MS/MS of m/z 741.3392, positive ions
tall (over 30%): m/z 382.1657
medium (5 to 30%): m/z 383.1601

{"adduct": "[2M+Na]+", "formula": "C21H21N5O", "rdbe": "14", "instrument": "Bruker timsTOF Pro 2", "collision_energy": "60 eV", "ccs": "272.1"}
